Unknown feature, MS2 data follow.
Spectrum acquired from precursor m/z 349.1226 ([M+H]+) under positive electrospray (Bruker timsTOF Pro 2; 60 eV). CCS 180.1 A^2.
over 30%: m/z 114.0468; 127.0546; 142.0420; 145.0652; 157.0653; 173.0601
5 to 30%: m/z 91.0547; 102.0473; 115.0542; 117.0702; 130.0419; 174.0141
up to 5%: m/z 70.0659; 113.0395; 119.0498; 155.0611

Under [M+H]+, neutral M equals 349.1226 - 1.0073 = 348.1153 Da.
Taking C17H20N2O4S from the 95 candidates at 10 ppm (+2.7 ppm error, RDBE 9).
Taking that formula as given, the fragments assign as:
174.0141 C10H6OS+, loss of C7H15N2O3
157.0653 C11H9O+, loss of C6H12N2O3S
145.0652 C10H9O+, loss of C7H12N2O3S
142.0420 C10H6O+, loss of C7H15N2O3S
127.0546 C10H7+, loss of C7H14N2O4S
117.0702 C9H9+, loss of C8H12N2O4S
115.0542 C9H7+, loss of C8H14N2O4S
114.0468 C9H6+, loss of C8H15N2O4S
70.0659 C4H8N+, loss of C13H13NO4S
Everything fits 3-ethyl-4-[(4-methoxynaphthalen-1-yl)sulfonyl]piperazin-2-one, C17H20N2O4S, SMILES CCC1C(=O)NCCN1S(=O)(=O)c1ccc(OC)c2ccccc12.
